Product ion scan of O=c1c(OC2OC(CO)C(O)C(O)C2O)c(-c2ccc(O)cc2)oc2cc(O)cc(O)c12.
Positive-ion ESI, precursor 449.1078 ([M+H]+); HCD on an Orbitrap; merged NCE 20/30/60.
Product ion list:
+++ (above 30% of base peak): m/z 287.0553 [C15H11O6+]
++ (5-30%): m/z 153.0179 [C7H5O4+]
+ (below 5%): m/z 85.0280 [C4H5O2+]	121.0281	165.0182 [C8H5O4+]	213.0544	241.0499 [C14H9O4+]
